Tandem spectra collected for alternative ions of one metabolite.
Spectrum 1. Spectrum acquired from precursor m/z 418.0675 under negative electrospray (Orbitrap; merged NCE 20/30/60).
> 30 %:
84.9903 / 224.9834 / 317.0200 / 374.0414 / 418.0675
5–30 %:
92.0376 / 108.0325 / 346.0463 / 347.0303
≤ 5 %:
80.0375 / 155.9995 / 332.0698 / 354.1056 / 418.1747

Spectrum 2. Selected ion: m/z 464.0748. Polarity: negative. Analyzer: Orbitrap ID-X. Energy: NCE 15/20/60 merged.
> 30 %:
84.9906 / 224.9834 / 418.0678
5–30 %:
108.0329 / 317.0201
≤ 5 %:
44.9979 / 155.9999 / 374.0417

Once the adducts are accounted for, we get 419.0748 from 418.0675 as [M-H]-; 419.0766 from 464.0748 as [M+HCOO]-.
- Predicted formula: C16H16F3N3O5S
- Which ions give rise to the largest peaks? from the [M+HCOO]- precursor, 418.0678 C16H15F3N3O5S-; 224.9834 C7H4F3O3S-; 84.9906 CF3O-
- Structure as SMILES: CC(O)CNC(=O)c1ncc(S(=O)(=O)c2ccc(OC(F)(F)F)cc2)cc1N
